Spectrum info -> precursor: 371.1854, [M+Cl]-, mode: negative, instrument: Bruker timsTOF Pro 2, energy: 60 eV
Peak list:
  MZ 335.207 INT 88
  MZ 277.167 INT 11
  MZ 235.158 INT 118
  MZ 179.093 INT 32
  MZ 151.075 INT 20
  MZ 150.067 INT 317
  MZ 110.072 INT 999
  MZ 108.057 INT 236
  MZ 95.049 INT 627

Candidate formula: C17H28N4O3
Structural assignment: Cc1cc(NC(=O)CN2CC(C)(C)OC3(CCCOC3)C2)n(C)n1
